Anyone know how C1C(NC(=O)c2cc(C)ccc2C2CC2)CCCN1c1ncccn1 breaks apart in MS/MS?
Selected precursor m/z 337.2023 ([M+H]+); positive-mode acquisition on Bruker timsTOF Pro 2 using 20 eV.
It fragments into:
108.0561	25	C5H6N3+
131.0858	72	C10H11+
159.0807	290	C11H11O+
162.1032	999	C9H12N3+
337.2025	375	C20H25N4O+
CCS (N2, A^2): 181.6
